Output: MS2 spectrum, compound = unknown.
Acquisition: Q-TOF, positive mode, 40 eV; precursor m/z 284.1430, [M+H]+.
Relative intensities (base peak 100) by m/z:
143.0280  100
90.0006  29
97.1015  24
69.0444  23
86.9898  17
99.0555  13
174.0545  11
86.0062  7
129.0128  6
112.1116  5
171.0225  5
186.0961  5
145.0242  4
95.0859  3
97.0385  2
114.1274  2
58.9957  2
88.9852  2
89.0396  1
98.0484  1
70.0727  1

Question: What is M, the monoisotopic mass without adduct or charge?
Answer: 283.1354
Question: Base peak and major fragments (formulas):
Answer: 143.0280 C5H7N2OS+; 129.0128 C4H5N2OS+; 99.0555 C4H7N2O+; 97.1015 C7H13+; 90.0006 C2H4NOS+; 86.9898 C3H3OS+; 86.0062 C3H4NS+; 69.0444 C3H5N2+
Question: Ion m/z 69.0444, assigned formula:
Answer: C3H5N2+
Question: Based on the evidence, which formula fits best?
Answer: C13H21N3O2S
Question: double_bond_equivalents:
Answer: 5
Question: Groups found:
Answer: amide, thioether
Question: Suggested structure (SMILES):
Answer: Cc1noc(CSCC(=O)NC2CCC(C)CC2)n1
Question: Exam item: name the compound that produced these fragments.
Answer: 2-{[(3-methyl-1,2,4-oxadiazol-5-yl)methyl]sulfanyl}-N-(4-methylcyclohexyl)acetamide
